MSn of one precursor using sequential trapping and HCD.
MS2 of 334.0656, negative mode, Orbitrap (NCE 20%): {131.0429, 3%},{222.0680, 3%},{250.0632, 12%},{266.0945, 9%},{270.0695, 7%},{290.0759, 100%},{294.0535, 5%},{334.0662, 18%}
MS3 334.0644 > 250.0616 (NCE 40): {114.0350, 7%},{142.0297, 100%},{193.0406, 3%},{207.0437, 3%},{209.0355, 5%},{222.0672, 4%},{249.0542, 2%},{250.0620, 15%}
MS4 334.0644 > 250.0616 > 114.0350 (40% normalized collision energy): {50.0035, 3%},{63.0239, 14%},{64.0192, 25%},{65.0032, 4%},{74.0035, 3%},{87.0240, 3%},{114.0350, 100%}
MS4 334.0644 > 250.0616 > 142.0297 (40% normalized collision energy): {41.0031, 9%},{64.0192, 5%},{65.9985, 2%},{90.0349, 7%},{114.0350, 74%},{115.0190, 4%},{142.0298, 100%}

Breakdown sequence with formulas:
C15H10F2N3O4- -(CH2F2O2)-> C14H8N3O2- -(C6H4N2O2)-> C8H4N-
C15H10F2N3O4- -(CH2F2O2)-> C14H8N3O2- -(C5H4N2O)-> C9H4NO-
ADDUCT: [M-H]-
FORMULA: C15H11F2N3O4
SMILES: Cn1ncc(C(=O)Nc2ccc3oc(C(=O)O)cc3c2)c1C(F)F
